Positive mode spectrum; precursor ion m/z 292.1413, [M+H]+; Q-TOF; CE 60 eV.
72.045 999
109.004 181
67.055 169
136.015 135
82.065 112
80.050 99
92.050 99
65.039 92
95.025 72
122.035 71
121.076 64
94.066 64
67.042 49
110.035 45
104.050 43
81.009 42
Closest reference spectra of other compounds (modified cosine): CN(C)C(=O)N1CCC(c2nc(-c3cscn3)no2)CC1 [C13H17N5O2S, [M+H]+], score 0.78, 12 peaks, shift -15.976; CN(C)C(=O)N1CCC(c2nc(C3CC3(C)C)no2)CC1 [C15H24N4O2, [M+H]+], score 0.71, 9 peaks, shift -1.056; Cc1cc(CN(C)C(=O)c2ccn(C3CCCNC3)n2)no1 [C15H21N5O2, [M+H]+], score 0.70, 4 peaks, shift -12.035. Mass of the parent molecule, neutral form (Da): 291.1331. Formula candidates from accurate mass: C13H17N5O3 (+3.0 ppm), C10H21N5O3S (-8.5 ppm), C13H20ClF2N3 (+9.1 ppm); 18 CHNOPSFCl formulas within 10 ppm. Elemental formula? C13H17N5O3. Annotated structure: CN(C)C(=O)N1CCC(c2nc(-c3cocn3)no2)CC1. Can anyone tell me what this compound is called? N,N-dimethyl-4-[3-(1,3-oxazol-4-yl)-1,2,4-oxadiazol-5-yl]piperidine-1-carboxamide.
